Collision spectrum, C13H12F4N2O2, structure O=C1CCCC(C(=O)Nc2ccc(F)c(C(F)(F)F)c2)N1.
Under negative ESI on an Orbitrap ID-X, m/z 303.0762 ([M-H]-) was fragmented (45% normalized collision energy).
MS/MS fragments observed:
strong (>30%): 178.0279 [C7H4F4N-]
medium (5-30%): 303.0758 [C13H11F4N2O2-] 96.0450 [C5H6NO-] 41.9981 [CNO-]
weak (<5%): 124.0399 [C6H6NO2-] 98.0606 [C5H8NO-] 81.0341 [C5H5O-]
